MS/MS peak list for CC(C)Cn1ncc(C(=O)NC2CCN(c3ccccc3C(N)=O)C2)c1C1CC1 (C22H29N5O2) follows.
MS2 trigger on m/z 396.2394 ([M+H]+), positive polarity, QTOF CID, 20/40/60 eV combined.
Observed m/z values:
Product m/z | abundance
:--- | :---
77.039 | 3
80.050 | 12
105.034 | 12
107.061 | 37
135.056 | 26
154.066 | 34
163.124 | 25
172.077 | 40
191.119 | 100
208.145 | 40
379.214 | 19
396.240 | 82
